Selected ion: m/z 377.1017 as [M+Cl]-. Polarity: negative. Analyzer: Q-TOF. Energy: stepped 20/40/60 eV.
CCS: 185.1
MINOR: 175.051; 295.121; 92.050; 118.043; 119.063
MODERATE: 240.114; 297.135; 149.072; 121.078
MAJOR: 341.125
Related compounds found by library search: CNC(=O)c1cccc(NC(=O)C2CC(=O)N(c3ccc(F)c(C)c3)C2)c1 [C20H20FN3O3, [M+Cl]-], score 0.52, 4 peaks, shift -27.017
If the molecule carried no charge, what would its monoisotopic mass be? 342.1328
Assigned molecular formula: C17H18N4O4
Assign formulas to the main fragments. 341.125 C17H17N4O4-; 297.135 C16H17N4O2-; 240.114 C14H14N3O-
Proposed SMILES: O=C(O)CNC(=O)c1ccc(NC(=O)c2cnn3c2CCCC3)cc1
What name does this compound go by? 2-[(4-{4H,5H,6H,7H-pyrazolo[1,5-a]pyridine-3-amido}phenyl)formamido]acetic acid
